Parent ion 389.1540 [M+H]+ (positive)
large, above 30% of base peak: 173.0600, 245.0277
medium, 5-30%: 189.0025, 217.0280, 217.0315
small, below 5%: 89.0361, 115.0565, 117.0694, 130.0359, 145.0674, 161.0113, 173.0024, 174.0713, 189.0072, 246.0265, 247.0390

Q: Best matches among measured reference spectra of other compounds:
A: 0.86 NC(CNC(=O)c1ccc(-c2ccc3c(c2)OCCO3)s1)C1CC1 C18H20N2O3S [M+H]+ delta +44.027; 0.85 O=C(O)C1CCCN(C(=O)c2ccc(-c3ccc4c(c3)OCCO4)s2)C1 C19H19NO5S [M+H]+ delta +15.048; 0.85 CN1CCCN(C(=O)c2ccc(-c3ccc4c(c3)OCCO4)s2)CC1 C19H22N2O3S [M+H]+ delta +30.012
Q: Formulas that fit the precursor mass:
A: C20H24N2O4S (+2.7 ppm), C23H21ClN4 (+3.2 ppm), C11H21N10O4P (-4.5 ppm), C22H25ClO4 (+6.7 ppm), C12H23ClF2N6O4 (+7.7 ppm); 121 CHNOPSFCl formulas within 10 ppm
Q: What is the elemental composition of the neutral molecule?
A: C20H24N2O4S
Q: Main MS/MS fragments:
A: 245.0277 C13H9O3S+, 217.0315 C12H9O2S+, 189.0025 C10H5O2S+
Q: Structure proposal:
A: CN(CC(=O)NC(C)(C)C)C(=O)c1ccc(-c2ccc3c(c2)OCCO3)s1
Q: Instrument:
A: Bruker timsTOF Pro 2
Q: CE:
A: 60 eV
Q: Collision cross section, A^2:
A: 203.1
